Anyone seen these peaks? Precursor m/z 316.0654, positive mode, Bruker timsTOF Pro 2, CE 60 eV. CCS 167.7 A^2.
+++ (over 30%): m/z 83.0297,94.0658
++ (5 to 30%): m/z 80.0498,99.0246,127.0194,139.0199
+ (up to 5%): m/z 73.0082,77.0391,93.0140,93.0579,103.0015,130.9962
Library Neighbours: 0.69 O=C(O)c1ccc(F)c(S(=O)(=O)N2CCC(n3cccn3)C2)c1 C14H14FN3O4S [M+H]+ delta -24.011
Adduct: [M+H]+
Candidate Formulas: C13H14FNO5S (+1.4 ppm), C15H11FN3O2P (+2.6 ppm), C13H17NO4S2 (-5.6 ppm); 62 CHNOPSFCl formulas within 10 ppm
Formula: C13H14FNO5S
Fragments: 139.0199 C7H4FO2+, 93.0140 C6H2F+, 80.0498 C5H6N+
Groups: carboxylic acid, alcohol, sulfonamide, benzene ring, aryl fluoride
Name: 4-[(3-cyclopropyl-3-hydroxyazetidin-1-yl)sulfonyl]-3-fluorobenzoic acid
Smiles: O=C(O)c1ccc(S(=O)(=O)N2CC(O)(C3CC3)C2)c(F)c1
